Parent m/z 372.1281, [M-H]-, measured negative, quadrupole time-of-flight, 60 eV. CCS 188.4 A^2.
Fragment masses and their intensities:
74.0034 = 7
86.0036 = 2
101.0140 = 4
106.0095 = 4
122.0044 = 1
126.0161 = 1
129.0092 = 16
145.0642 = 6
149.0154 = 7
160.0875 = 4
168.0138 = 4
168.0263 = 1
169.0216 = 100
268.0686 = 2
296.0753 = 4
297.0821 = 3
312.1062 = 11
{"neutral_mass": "373.1350", "candidate_formulas": "C18H17F2N5O2 (+0.9 ppm), C12H27N3O6S2 (+3.3 ppm), C13H17F6N5O (+4.4 ppm), C20H20FNO5 (+7.6 ppm); 89 CHNOPSFCl formulas within 10 ppm", "formula": "C18H17F2N5O2", "fragments": "312.1062 C16H12F2N5-, 169.0216 C7H3F2N2O-, 160.0875 C9H10N3-, 149.0154 C7H2FN2O-, 106.0095 C6HFN-", "smiles": "CC(=O)Nc1cc(F)c(F)cc1NC(=O)c1cc(C)nc2c1c(C)nn2C"}
